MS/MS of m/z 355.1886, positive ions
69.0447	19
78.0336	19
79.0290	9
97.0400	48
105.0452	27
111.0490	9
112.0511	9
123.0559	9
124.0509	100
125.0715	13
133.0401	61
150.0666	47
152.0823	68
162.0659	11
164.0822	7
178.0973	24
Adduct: [M+H]+
Formula: C18H22N6O2
Fragments: 178.0973 C9H12N3O+; 152.0823 C7H10N3O+; 150.0666 C7H8N3O+; 133.0401 C7H5N2O+; 124.0509 C5H6N3O+; 105.0452 C6H5N2+; 97.0400 C4H5N2O+; 78.0336 C5H4N+
Smiles: c1cnc(N2CCC(NC(=O)c3cc(C#N)cn3C)CC2)c(=O)n1CC
Instrument: Bruker timsTOF Pro 2
Collision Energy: 60 eV
Ccs: 188.4
